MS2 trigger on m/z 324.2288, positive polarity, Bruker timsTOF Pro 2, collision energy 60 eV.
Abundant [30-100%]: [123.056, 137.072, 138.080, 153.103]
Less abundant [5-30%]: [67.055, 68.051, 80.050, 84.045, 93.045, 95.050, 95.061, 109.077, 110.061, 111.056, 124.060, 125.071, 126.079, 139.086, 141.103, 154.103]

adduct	[M+H]+
formula	C17H29N3O3
smiles	CCc1nn(C)c(OC)c1CNC(=O)C1CCCOC1C(C)C
